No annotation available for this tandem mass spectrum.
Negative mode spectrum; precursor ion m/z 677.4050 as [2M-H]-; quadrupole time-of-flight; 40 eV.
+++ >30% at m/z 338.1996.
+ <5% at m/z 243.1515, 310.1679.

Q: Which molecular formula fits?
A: C19H25N5O
Q: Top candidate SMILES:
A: Cc1nc(CN2CCN(C(=O)c3ccc(C4CCC4)cc3)CC2)n[nH]1
